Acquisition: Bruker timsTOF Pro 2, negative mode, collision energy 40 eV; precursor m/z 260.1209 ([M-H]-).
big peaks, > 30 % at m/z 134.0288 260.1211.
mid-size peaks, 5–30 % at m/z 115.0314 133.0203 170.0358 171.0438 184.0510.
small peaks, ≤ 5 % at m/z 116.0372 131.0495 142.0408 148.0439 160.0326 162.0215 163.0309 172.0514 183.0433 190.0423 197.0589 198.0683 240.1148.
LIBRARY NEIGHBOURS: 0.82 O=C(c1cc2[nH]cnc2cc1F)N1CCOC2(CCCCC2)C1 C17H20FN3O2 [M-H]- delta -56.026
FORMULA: C14H16FN3O
SMILES: O=C(c1ccc2[nH]cnc2c1F)N1CCCCCC1
NAME: 5-(azepane-1-carbonyl)-4-fluoro-1H-1,3-benzodiazole
